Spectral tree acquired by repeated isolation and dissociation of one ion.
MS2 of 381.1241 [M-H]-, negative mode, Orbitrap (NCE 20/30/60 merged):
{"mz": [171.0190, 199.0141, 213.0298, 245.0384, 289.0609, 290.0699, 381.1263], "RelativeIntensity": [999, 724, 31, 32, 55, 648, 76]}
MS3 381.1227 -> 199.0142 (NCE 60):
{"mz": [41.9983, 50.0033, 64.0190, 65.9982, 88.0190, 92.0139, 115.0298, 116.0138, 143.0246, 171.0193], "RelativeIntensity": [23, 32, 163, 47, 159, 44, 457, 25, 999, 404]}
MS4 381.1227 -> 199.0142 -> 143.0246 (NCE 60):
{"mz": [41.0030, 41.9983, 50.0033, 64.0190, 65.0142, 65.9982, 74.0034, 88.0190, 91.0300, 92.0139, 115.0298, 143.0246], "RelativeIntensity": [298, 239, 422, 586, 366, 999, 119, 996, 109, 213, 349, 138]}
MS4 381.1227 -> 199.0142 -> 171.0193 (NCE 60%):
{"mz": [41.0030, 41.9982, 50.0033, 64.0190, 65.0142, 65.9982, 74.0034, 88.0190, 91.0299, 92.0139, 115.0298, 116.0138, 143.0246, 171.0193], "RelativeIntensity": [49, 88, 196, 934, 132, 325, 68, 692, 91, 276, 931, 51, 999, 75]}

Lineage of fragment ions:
C24H17N2O3- -(C14H14)-> C10H3N2O3- -(C2O2)-> C8H3N2O-
C24H17N2O3- -(C14H14)-> C10H3N2O3- -(CO)-> C9H3N2O2-
Question: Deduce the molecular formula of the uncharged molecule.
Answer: C24H18N2O3
Question: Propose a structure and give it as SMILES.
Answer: N#Cc1c[nH]c2cc(OCc3ccccc3)c(OCc3ccccc3)cc2c1=O
